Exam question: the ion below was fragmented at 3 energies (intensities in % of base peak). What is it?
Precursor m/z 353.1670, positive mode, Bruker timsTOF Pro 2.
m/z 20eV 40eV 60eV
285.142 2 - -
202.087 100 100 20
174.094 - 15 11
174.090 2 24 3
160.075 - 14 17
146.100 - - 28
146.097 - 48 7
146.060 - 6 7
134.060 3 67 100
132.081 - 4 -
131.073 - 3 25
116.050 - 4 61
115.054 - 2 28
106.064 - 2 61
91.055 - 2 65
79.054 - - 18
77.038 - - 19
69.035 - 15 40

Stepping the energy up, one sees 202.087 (C12H12NO2+) lose its lead to 134.060 (C8H8NO+).
Q: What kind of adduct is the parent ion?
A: [M+H]+
Q: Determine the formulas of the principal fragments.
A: 202.087 C12H12NO2+; 174.090 C11H12NO+; 146.097 C10H12N+; 134.060 C8H8NO+; 116.050 C8H6N+; 79.054 C6H7+; 77.038 C6H5+; 69.035 C4H5O+
Q: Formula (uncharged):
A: C21H21FN2O2
Q: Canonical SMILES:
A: CN(C(=O)C1CC1)c1ccccc1C(=O)NC1CC1c1ccc(F)cc1
Q: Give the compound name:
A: N-[2-(4-fluorophenyl)cyclopropyl]-2-(N-methylcyclopropaneamido)benzamide
